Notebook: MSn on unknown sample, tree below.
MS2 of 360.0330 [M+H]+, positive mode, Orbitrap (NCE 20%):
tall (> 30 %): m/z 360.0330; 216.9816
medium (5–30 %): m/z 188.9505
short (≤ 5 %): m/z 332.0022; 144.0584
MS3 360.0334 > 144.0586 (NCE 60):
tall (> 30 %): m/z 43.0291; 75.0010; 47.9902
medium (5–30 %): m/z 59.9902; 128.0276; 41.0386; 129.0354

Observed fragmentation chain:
C14H16Cl2N3O2S+ -(C9H6Cl2O2)-> C5H10N3S+
1. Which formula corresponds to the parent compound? C14H15Cl2N3O2S
2. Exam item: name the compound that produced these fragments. 3,5-dichloro-4-ethoxy-N-(5-isopropyl-1,3,4-thiadiazol-2-yl)benzamide
3. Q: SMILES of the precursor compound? CCOc1c(Cl)cc(C(=O)Nc2nnc(C(C)C)s2)cc1Cl
